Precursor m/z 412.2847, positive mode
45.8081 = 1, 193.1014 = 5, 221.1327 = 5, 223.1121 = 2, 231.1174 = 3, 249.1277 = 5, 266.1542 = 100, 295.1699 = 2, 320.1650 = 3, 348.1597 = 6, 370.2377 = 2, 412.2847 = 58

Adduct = [M+H]+
Neutral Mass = 411.2773
Candidate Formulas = C26H37NO3 (+0.2 ppm), C16H35F2N7O3 (+1.2 ppm), C18H41N3O5S (+1.8 ppm); 16 CHNOPSFCl formulas within 5 ppm
Formula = C26H37NO3
Rdbe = 9
Instrument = Orbitrap ID-X
Collision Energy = NCE 20
